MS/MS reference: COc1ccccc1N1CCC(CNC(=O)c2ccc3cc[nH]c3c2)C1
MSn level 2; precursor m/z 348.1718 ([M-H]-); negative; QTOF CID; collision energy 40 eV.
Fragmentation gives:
peak_mz: 107.038, 108.045, 115.042, 116.050, 118.030, 159.055, 160.076, 171.056, 173.073, 197.071, 199.088, 240.115, 348.173
Relative intensity: 3, 5, 8, 11, 2, 13, 23, 100, 2, 2, 34, 6, 12
ion: C6H5NO-, C6H6NO-, C8H5N-, C8H6N-, C7H4NO-, C9H7N2O-, C10H10NO-, C10H7N2O-, C10H9N2O-, C12H9N2O-, C12H11N2O-, C14H14N3O-, C21H22N3O2-
Ion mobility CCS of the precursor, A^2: 199.8
